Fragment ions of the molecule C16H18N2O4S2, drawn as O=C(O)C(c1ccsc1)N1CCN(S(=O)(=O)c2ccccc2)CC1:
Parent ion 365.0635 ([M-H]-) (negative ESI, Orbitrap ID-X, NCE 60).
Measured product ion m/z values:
141.001: 100%, 138.038: 4%, 124.022: 18%, 97.011: 5%, 93.034: 11%, 64.970: 5%, 63.962: 46%
